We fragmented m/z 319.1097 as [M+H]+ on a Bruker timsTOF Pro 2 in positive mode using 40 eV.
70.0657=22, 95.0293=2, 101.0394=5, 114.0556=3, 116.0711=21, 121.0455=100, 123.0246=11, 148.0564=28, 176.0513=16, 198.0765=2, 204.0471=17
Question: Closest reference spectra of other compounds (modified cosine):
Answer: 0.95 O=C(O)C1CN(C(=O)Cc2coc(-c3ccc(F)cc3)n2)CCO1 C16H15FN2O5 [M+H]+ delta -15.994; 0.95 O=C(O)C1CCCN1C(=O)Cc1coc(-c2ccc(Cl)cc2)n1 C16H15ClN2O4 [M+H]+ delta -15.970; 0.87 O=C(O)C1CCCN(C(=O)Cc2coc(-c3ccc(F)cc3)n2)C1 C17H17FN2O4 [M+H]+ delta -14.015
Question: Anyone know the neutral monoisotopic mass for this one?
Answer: 318.1016
Question: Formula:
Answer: C16H15FN2O4
Question: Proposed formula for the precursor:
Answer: C16H16FN2O4+
Question: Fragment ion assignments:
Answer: 148.0564 C9H7FN+; 116.0711 C5H10NO2+; 70.0657 C4H8N+
Question: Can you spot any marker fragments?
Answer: 70.0657 = pyrrolinium (proline/pyrrolidine immonium)
Question: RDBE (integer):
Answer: 10
Question: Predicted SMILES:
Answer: O=C(O)C1CCCN1C(=O)Cc1coc(-c2ccc(F)cc2)n1
